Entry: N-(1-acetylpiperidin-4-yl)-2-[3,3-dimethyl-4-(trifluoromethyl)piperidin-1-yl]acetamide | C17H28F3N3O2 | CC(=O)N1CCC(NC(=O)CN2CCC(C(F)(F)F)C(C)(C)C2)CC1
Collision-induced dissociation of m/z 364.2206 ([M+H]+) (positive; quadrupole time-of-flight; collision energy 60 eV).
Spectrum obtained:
{111.0610, 5} {125.0768, 4} {131.0673, 3} {152.0685, 3} {154.1035, 7}
{166.0846, 6} {174.1096, 11} {194.1156, 100}
Ion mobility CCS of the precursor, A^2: 178.8
